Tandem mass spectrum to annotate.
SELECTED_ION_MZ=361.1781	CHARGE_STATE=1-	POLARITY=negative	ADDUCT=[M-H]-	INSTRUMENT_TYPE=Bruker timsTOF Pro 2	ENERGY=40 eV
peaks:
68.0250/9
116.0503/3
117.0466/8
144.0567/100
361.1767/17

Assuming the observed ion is [M-H]-, M is 361.1781 + 1.0073 = 362.1854 Da.
Elemental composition C20H22N6O (-0.4 ppm, RDBE 13), picked from 53 formulas within 10 ppm.
Fragment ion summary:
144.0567 C8H6N3-, loss of C12H15N3O
117.0466 C7H5N2-, loss of C13H16N4O
68.0250 C2H2N3-, loss of C18H19N3O
Output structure CN1CCN(c2ccccc2NC(=O)c2ccc(-n3cncn3)cc2)CC1, formula C20H22N6O.
